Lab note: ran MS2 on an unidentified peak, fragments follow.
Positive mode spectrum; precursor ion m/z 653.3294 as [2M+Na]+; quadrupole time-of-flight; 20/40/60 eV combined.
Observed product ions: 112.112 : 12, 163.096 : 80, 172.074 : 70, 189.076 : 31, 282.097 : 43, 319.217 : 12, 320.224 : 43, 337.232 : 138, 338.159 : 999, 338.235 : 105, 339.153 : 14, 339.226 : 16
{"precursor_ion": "C32H42N10NaO4+", "formula": "C16H21N5O2", "smiles": "n1cn(C(C)(C)C)nc1NC(=O)NC1c2ccccc2CC1O"}
